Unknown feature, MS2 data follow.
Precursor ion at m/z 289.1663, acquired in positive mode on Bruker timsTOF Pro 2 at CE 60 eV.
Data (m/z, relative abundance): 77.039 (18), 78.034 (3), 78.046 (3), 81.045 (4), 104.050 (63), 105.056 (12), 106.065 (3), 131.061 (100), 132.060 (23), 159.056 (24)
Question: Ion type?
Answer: [M+H]+
Question: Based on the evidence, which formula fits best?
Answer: C15H20N4O2
Question: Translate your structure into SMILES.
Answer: Cc1c(C(=O)NC(C(N)=O)C(C)(C)C)ccc2cncn12
Question: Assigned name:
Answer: (2S)-3,3-dimethyl-2-({5-methylimidazo[1,5-a]pyridin-6-yl}formamido)butanamide
